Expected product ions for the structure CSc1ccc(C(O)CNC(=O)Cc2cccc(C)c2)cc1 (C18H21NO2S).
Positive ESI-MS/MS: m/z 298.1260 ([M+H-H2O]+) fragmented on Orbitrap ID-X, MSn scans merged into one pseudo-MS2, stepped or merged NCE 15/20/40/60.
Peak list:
51.0229 [0.02]; 65.0385 [0.06]
77.0384 [0.02] (C6H5+); 91.0541 [0.30] (C7H7+)
92.0619 [0.04] (C7H8+); 104.0493 [0.12] (C7H6N+)
105.0695 [0.45] (C8H9+); 117.0571 [0.06] (C8H7N+)
118.0649 [0.76] (C8H8N+); 119.0727 [0.99] (C8H9N+)
166.0684 [1.00] (C9H12NS+); 298.1261 [0.20] (C18H20NOS+)
